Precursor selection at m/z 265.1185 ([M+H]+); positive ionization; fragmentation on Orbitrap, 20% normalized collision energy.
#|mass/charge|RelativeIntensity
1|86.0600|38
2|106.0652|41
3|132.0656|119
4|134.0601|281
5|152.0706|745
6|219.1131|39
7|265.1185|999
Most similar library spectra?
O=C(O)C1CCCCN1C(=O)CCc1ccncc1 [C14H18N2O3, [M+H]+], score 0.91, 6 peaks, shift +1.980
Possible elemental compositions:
C13H16N2O4 (+0.8 ppm), C13H22ClFS (-1.0 ppm), C11H18F2N2OS (+1.6 ppm), C10H17FN2O5 (-3.5 ppm), C7H17N6O3P (+4.7 ppm); 7 CHNOPSFCl formulas within 5 ppm
Neutral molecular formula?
C13H16N2O4
Assigned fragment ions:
219.1131 C12H15N2O2+; 152.0706 C8H10NO2+; 134.0601 C8H8NO+; 132.0656 C5H10NO3+; 106.0652 C7H8N+
Parent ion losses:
CH2O2 (formic acid (or H2O + CO)) to 219.1131
Structure, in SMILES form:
O=C(O)C1COCCN1C(=O)CCc1cccnc1
